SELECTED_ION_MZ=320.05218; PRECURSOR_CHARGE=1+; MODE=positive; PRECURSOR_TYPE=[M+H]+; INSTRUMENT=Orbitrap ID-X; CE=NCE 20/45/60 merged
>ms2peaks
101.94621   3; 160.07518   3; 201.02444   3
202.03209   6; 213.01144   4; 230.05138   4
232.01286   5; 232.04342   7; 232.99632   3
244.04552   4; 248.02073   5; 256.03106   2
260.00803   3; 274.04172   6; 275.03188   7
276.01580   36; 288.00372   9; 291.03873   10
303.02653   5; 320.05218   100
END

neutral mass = 319.0449
fragments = 303.02653 C14H11N2O2S2+; 288.00372 C13H8N2O2S2+; 275.03188 C13H11N2OS2+; 230.05138 C12H10N2OS+
formula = C14H13N3O2S2
smiles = COc1cccc(-c2cc3nc(SC)n(N)c(=O)c3s2)c1
name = 3-amino-6-(3-methoxyphenyl)-2-(methylsulfanyl)thieno[3,2-d]pyrimidin-4(3H)-one
